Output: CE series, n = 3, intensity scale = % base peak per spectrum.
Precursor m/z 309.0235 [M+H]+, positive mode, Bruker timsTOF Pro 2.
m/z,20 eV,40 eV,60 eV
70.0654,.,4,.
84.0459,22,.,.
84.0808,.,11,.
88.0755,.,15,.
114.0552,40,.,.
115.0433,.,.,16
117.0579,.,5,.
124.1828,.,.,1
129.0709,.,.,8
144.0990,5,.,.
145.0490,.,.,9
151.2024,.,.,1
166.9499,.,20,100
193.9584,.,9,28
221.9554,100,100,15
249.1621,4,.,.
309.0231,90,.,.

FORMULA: C13H13BrN2O2
SMILES: CC1(O)CN(C(=O)c2cc3c(Br)cccc3[nH]2)C1
